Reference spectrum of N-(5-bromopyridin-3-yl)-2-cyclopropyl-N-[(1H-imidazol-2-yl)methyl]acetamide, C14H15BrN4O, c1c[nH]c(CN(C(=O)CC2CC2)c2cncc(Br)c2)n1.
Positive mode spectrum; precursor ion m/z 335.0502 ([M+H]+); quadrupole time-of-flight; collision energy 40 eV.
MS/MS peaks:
Minor (<5%) | 94.0535 / 235.9819 [C9H7BrN3+]
Intermediate (5-30%) | 184.9718 [C6H6BrN2+] / 198.9508 [C6H4BrN2O+] / 253.0088 [C9H10BrN4+]
Dominant (>30%) | 81.0457 [C4H5N2+] / 172.9716 [C5H6BrN2+]
CCS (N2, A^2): 173.6
